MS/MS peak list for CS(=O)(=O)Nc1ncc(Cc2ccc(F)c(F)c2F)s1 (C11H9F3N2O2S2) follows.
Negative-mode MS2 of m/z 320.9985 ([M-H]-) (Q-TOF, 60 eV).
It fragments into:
m/z (Th) | 63.962 | 78.986 | 81.976 | 111.005 | 131.012 | 162.017 | 168.993 | 169.027 | 173.982 | 181.993 | 182.022 | 193.988 | 196.004 | 200.993 | 202.001 | 208.025 | 220.999
Abund | 145 | 120 | 1000 | 141 | 150 | 46 | 103 | 21 | 50 | 23 | 52 | 754 | 196 | 203 | 37 | 23 | 872
ann | O2S- | CH3O2S- | C3NS- | C6HF2- | - | - | - | - | - | - | - | - | - | C10H2FN2S- | - | - | C10H3F2N2S-
Collision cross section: 167.9
